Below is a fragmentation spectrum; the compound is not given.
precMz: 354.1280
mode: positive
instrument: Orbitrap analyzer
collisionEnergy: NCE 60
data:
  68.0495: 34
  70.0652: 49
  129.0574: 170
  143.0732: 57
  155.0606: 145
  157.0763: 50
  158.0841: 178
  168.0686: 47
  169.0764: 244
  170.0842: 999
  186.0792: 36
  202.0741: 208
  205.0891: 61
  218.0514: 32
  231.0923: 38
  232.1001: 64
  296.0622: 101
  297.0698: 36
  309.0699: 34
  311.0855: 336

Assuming [M+H]+, what neutral mass results? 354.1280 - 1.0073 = 353.1207 Da.
Considering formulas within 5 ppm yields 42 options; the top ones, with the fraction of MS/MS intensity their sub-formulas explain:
C17H13F2N7 +1.9 ppm, 91%
C10H21FN7O2PS +2.3 ppm, 91%
C19H19N3O2S +2.6 ppm, 100%
C11H15N9O5 +3.1 ppm, 94%
C9H17F2N9O2S +3.8 ppm, 100%
Parsimony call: C19H19N3O2S (+2.6 ppm, RDBE 12) beats C9H17F2N9O2S, which covers the fragments equally but needs more heteroatom kinds.
Explaining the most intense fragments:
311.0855 C17H15N2O2S+, loss of C2H5N
170.0842 C11H10N2+, loss of C8H10NO2S
169.0764 C11H9N2+, loss of C8H11NO2S
158.0841 C10H10N2+, loss of C9H10NO2S
129.0574 C9H7N+, loss of C10H13N2O2S
Give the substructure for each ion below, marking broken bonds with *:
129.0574 *c1cnc2c(*)cccc2c1
Here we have Intepirdine, C19H19N3O2S, whose SMILES is c1(S(=O)(=O)c2ccccc2)cnc2c(N3CCNCC3)cccc2c1.
